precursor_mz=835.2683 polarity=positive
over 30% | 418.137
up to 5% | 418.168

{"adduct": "[2M+H]+", "formula": "C21H18F3N3O3", "instrument": "Bruker timsTOF Pro 2", "collision_energy": "20 eV", "ccs": "268.0"}
